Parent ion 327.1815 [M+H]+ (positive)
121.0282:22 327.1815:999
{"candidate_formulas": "C18H22N4O2 (-0.2 ppm), C9H24FN8O2P (-0.5 ppm), C15H26ClF3N2 (+1.7 ppm), C13H25F3N4S (-3.0 ppm); 17 CHNOPSFCl formulas within 5 ppm", "formula": "C18H22N4O2", "precursor_ion": "C18H23N4O2+", "rdbe": "10", "smiles": "CC(C)c1nccc(N2CCN(C(=O)c3cccc(O)c3)CC2)n1", "instrument": "Orbitrap ID-X", "collision_energy": "NCE 20%"}
